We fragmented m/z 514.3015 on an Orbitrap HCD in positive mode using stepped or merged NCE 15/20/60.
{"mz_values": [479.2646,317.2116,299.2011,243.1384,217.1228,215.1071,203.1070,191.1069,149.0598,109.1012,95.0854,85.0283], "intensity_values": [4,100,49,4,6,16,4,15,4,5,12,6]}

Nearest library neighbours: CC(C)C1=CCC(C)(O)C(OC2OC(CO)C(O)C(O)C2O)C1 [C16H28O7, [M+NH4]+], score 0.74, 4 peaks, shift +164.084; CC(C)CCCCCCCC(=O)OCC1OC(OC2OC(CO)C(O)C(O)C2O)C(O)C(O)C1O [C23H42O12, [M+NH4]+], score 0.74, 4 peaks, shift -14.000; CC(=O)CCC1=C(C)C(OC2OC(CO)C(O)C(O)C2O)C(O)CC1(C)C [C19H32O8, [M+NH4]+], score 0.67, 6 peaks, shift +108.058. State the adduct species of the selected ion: [M+NH4]+. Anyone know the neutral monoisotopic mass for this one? 496.2672. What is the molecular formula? C26H40O9. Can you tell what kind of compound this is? Prenol lipids / Terpene glycosides. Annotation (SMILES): CC(C)c1cc2c(c(O)c1OC1OC(CO)C(O)C(O)C1O)CC1(O)CCC(O)C(C)(C)C1CC2.
